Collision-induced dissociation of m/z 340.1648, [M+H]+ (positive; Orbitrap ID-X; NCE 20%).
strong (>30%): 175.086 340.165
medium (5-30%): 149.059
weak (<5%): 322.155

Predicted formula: C19H21N3O3. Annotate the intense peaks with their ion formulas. 322.155 C19H20N3O2+, 175.086 C10H11N2O+, 149.059 C9H9O2+. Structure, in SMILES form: CCOc1ccccc1C(=O)NCCc1nc(-c2ccco2)cn1C.
